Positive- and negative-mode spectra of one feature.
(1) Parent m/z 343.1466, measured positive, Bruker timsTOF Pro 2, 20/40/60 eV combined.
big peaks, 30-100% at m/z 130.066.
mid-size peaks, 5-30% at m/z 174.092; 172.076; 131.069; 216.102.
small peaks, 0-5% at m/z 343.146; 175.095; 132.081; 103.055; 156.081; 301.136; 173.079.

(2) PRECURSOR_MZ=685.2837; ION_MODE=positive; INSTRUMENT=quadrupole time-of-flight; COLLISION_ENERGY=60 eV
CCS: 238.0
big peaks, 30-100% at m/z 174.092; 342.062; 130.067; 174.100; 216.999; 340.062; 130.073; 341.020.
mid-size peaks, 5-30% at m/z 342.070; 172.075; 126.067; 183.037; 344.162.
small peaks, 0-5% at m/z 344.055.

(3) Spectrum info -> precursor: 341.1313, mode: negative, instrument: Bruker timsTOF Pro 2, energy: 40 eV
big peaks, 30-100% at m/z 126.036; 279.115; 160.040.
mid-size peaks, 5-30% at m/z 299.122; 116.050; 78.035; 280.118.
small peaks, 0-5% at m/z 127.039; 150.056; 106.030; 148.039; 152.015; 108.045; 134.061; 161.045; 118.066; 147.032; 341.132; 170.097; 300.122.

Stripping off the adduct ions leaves 342.1393 from 343.1466 as [M+H]+, 342.1382 from 685.2837 as [2M+H]+, 342.1386 from 341.1313 as [M-H]-.
formula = C19H19FN2O3
fragments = from the [M+H]+ precursor, 216.102 C13H14NO2+, 174.092 C11H12NO+
smiles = CC(=O)N1CC(CCC(=O)Nc2cccc(O)c2F)c2ccccc21
